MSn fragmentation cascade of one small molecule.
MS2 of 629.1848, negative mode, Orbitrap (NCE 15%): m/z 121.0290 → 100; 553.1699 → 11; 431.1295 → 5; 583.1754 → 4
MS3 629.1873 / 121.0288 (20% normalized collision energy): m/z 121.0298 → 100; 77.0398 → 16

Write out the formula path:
C31H33O14-, minus C24H28O12 gives C7H5O2-
ADDUCT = [M+HCOO]-
FORMULA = C30H32O12
CLASS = Terpene glycosides
NP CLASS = Terpenoids; Monoterpenoids; Pinane monoterpenoids
SMILES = CC12CC3(O)OC(O1)C1(COC(=O)c4ccccc4)C3CC21OC1OC(COC(=O)c2ccccc2)C(O)C(O)C1O
NAME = Benzoylpaeoniflorin
